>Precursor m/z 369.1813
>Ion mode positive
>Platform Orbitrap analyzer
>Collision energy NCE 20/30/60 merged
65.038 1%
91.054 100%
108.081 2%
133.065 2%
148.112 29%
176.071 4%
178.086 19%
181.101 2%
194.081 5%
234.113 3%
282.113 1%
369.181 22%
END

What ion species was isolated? [M+H]+. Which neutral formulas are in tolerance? C21H30ClFS (-0.1 ppm), C14H24N8O2S (-0.7 ppm), C21H24N2O4 (+1.1 ppm), C11H22F2N8O4 (+2.2 ppm), C13H28N4O6S (+2.9 ppm); 30 CHNOPSFCl formulas within 5 ppm. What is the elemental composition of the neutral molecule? C21H24N2O4. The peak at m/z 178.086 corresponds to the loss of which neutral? C11H13NO2. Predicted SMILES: CC1(C)OC(C(=O)NCc2ccccc2)C(C(=O)NCc2ccccc2)O1. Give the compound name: N~4~,N~5~-dibenzyl-2,2-dimethyl-1,3-dioxolane-4,5-dicarboxamide.
